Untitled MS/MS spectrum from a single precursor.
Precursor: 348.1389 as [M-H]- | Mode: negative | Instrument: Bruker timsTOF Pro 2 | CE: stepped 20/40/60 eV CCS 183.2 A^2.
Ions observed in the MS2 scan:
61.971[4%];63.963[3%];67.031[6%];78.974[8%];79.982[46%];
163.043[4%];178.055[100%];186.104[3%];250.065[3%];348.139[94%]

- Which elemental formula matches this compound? C17H23N3O3S
- Which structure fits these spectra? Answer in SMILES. O=S(=O)(CCC1CCOC1)NCc1ccccc1Cn1cccn1
